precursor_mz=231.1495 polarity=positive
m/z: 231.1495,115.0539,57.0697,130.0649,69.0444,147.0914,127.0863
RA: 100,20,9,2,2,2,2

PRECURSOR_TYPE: [M+H]+. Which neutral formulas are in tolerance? C14H18N2O (+1.3 ppm), C11H19FN2O2 (-3.6 ppm). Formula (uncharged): C14H18N2O. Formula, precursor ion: C14H19N2O+. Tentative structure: CC(C)(C)C(=O)N1N=CCC1c1ccccc1. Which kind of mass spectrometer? Orbitrap ID-X. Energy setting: NCE 15%.
